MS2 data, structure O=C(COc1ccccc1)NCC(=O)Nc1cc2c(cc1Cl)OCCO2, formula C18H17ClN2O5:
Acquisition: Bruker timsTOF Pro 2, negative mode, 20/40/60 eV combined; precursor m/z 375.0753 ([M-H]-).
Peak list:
Intense [> 30 %]: m/z 93.0353 [C6H5O-]	155.9859 [C6H3ClNO2-]	239.0235 [C10H8ClN2O3-]	375.0756 [C18H16ClN2O5-]
Moderate [5–30 %]: m/z 177.0307 [C8H5N2O3-]	184.0169 [C8H7ClNO2-]	241.0383 [C10H10ClN2O3-]	281.0343 [C12H10ClN2O4-]
CCS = 191.0
